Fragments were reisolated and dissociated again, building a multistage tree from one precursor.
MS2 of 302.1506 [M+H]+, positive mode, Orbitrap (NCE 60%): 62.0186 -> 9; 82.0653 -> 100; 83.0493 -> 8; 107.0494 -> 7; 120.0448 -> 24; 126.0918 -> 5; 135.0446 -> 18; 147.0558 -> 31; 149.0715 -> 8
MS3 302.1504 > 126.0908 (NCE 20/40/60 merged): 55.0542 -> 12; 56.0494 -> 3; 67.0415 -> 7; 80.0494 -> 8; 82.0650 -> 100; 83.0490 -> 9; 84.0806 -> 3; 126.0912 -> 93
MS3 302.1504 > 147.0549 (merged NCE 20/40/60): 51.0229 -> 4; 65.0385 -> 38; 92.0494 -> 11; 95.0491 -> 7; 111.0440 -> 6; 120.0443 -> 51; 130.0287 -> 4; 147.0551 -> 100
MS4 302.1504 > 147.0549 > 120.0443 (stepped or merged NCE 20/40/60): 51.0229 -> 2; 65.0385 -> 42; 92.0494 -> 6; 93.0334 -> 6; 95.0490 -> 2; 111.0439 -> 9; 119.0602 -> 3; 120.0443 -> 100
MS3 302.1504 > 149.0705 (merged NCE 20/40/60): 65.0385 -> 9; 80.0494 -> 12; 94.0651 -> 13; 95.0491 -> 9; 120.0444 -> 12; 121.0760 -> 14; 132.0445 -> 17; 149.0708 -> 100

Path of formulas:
C16H20N3O3+ -(C8H13NO2)-> C8H7N2O+ -(CHN)-> C7H6NO+
C16H20N3O3+ -(C8H11NO2)-> C8H9N2O+
1. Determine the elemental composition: C16H19N3O3
2. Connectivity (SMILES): c1ccc2c(c1)OCC(c1noc(CC3CCNCC3)n1)O2
